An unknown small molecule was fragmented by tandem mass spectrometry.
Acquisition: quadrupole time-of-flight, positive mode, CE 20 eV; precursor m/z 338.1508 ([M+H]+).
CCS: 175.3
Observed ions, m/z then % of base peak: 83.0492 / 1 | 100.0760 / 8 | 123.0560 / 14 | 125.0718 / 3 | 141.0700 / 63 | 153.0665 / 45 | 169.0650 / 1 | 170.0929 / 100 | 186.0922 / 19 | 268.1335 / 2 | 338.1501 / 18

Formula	C19H19N3O3
Name	2-(naphthalen-2-yl)-N-[4-(1,2,4-oxadiazol-3-yl)oxan-4-yl]acetamide
Smiles	O=C(Cc1ccc2ccccc2c1)NC1(c2ncon2)CCOCC1
